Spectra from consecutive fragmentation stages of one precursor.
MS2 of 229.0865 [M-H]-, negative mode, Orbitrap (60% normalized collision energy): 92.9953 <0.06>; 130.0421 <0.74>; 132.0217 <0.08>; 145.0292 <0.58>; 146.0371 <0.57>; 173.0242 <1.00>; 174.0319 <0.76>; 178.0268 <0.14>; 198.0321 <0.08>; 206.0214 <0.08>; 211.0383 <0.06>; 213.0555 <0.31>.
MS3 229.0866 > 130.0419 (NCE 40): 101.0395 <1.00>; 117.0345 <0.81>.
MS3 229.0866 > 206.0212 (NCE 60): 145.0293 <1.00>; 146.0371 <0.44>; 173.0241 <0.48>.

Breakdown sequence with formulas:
C14H13O3- -(C5H7O2)-> C9H6O-
What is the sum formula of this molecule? C14H14O3
Classification: Hydroxycoumarins
In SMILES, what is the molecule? CC(C)=CCc1cc2ccc(=O)oc2cc1O
Exam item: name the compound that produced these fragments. Demethylsuberosin
Known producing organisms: Angelica gigas, Brosimum rubescens, among others
